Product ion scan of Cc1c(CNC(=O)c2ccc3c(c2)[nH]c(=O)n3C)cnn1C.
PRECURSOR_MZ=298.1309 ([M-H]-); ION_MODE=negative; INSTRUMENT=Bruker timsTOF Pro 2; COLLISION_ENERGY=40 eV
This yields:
strong (>30%): 132.033 146.049 147.057
medium (5-30%): 131.025 172.052 175.038 190.062 282.100 283.107 298.131
weak (<5%): 157.028 202.062
CCS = 181.3
